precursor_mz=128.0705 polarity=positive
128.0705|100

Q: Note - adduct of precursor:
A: [M+H]+
Q: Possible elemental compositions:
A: C6H9NO2 (-0.8 ppm)
Q: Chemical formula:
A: C6H9NO2
Q: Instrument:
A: Orbitrap ID-X
Q: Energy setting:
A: stepped or merged NCE 20/30/60
